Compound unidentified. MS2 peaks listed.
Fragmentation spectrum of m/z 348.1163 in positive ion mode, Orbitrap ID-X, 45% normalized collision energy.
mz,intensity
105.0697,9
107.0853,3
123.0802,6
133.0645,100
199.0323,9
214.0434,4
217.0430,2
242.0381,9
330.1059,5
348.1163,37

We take [M+H]+, so the intact neutral weighs 348.1163 - 1.0073 = 347.1090 Da.
Elemental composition C20H17N3OS (-0.6 ppm, RDBE 14), picked from 41 formulas within 5 ppm.
What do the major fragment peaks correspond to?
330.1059 C20H16N3S+, loss of water (H2O)
242.0381 C12H8N3OS+, loss of C8H10
199.0323 C11H7N2S+, loss of C9H11NO
133.0645 C9H9O+, loss of C11H9N3S
105.0697 C8H9+, loss of C12H9N3OS
Fragmentation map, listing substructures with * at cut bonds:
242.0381 *C(=O)Nc1cccc(-c2cn3ccsc3n2)c1
199.0323 *c1cccc(-c2cn3ccsc3n2)c1
133.0645 *C(=O)c1ccc(C)c(C)c1
105.0697 *c1ccc(C)c(C)c1
The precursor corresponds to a C20H17N3OS species with structure c1(-c2cn3ccsc3n2)cccc(NC(=O)c2ccc(C)c(C)c2)c1.
